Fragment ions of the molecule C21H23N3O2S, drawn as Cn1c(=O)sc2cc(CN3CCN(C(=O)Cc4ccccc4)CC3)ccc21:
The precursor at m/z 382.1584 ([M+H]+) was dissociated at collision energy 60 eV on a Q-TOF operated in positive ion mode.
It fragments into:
123.0273 | 4; 148.0223 | 3; 149.0302 | 66; 150.0378 | 100; 178.0329 | 49
Ion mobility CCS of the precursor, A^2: 194.9
